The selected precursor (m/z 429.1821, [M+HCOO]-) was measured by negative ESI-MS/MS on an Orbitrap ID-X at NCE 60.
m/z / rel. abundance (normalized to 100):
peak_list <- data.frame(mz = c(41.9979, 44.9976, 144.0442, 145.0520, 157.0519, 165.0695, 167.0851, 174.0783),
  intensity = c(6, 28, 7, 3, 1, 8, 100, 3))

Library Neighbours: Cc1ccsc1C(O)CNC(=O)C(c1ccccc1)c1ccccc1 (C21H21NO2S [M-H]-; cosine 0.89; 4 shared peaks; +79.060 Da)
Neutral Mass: 384.1838
Formula: C25H24N2O2
Class: Benzene and substituted derivatives / Diphenylmethanes
Smiles: COc1ccc2[nH]cc(CCNC(=O)C(c3ccccc3)c3ccccc3)c2c1
Name: N-[2-(5-methoxy-1H-indol-3-yl)ethyl]-2,2-diphenylacetamide
